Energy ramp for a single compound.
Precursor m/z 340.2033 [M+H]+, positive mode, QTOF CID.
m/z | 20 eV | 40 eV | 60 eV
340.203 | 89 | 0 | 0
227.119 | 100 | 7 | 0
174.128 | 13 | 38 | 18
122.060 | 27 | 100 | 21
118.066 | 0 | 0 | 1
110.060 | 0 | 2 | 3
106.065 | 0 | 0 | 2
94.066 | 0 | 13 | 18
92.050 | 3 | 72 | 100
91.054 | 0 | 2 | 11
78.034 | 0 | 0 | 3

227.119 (C14H15N2O+) dominates at low energy and 92.050 (C6H6N+) at high energy.
Formula	C20H25N3O2
Smiles	COc1ncccc1CNC(C(=O)N1CCCCC1)c1ccccc1
Name	2-{[(2-methoxypyridin-3-yl)methyl]amino}-2-phenyl-1-(piperidin-1-yl)ethan-1-one
